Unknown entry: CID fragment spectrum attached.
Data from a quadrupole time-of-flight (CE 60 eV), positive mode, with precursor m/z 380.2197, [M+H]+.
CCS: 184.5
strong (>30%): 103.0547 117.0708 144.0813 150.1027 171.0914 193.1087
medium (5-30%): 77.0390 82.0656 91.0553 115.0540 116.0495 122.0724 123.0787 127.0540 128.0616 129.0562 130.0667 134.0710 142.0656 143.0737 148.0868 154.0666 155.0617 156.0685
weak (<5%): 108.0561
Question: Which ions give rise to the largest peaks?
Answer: 193.1087 C9H13N4O+; 171.0914 C11H11N2+; 156.0685 C10H8N2+; 154.0666 C11H8N+; 150.1027 C8H12N3+; 130.0667 C9H8N+; 129.0562 C9H7N+; 103.0547 C8H7+
Question: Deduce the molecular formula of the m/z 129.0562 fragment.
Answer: C9H7N+
Question: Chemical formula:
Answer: C20H25N7O
Question: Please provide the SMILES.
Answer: CC(NC(=O)N1CCC(c2nncn2C)CC1)c1ccc(-n2cccn2)cc1
